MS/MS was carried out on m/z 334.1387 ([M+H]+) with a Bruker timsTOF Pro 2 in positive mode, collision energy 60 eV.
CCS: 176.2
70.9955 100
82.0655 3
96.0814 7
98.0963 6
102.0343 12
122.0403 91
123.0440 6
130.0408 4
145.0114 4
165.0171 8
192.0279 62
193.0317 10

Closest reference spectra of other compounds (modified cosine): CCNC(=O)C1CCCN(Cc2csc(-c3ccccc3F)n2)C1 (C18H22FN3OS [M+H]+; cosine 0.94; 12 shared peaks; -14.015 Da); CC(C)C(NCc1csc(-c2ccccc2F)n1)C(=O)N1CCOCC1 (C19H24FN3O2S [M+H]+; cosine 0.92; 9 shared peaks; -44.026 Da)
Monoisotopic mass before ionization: 333.1311
Which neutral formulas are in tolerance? C17H20FN3OS (+0.9 ppm), C16H25ClFNOS (-4.6 ppm), C14H24NO6P (-8.1 ppm); 52 CHNOPSFCl formulas within 10 ppm
Elemental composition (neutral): C17H20FN3OS
Structural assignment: CC1(C(N)=O)CCCCN1Cc1csc(-c2ccccc2F)n1
